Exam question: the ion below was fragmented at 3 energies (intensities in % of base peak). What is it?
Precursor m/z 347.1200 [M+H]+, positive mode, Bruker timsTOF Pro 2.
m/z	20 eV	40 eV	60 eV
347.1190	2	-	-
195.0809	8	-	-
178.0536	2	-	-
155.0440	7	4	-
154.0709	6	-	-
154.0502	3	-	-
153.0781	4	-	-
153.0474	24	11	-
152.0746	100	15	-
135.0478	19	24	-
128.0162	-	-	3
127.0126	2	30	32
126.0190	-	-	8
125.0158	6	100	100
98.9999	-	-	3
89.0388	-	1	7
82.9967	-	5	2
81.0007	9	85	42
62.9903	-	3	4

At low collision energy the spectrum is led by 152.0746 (C5H14NO2S+); at high energy, 125.0158 (C7H6Cl+) takes over.
MS2 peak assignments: 152.0746 C5H14NO2S+; 135.0478 C5H11O2S+; 125.0158 C7H6Cl+; 81.0007 CH5O2S+. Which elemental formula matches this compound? C15H23ClN2O3S. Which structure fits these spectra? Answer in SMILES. C(CS(C)(=O)=O)C(C)NC(=O)NC(CC)c1ccc(Cl)cc1.
